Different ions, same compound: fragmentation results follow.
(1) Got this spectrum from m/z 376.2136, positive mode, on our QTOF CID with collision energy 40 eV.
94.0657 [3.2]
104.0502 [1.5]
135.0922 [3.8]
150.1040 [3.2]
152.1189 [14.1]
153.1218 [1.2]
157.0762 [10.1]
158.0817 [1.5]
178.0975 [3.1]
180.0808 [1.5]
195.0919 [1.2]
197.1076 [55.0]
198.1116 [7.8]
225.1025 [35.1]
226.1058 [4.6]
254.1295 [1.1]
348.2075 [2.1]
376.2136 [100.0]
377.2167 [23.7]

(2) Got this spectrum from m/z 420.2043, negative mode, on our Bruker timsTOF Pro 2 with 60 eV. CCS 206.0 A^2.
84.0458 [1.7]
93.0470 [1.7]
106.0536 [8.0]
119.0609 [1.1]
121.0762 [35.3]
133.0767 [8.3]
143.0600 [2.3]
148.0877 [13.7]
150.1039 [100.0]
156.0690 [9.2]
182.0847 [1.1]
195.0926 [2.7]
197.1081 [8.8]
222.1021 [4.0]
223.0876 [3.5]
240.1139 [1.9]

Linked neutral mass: 375.2063 from 376.2136 as [M+H]+; 375.2061 from 420.2043 as [M+HCOO]-
- Suggest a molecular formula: C22H25N5O
- Major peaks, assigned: from the [M+HCOO]- precursor, 197.1081 C13H13N2-, 156.0690 C10H8N2-, 150.1039 C8H12N3-, 148.0877 C8H10N3-, 121.0762 C7H9N2-
- Can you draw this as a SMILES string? O=C(C1CCn2c(cnc2-c2ccccc2)C1)N1CCC(c2ccn[nH]2)CC1
- Identify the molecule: 1-{3-phenyl-5H,6H,7H,8H-imidazo[1,5-a]pyridine-7-carbonyl}-4-(1H-pyrazol-5-yl)piperidine
